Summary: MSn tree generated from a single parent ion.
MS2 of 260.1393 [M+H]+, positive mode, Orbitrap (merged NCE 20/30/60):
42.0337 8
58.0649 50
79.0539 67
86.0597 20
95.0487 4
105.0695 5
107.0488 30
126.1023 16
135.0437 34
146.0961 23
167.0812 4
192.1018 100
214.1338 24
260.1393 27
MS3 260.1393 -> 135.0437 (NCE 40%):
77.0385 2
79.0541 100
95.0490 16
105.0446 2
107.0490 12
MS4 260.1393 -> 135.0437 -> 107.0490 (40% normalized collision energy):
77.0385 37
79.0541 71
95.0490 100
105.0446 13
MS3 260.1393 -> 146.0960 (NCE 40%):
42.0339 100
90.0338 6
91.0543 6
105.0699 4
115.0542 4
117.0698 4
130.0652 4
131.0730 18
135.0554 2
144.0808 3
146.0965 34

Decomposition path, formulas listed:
C14H18N3O2+ -(C6H11N3)-> C8H7O2+ -(CO)-> C7H7O+
C14H18N3O2+ -(C4H6N2O2)-> C10H12N+
1. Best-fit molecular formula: C14H17N3O2
2. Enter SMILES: CN(CCn1cccn1)C(C(=O)O)c1ccccc1
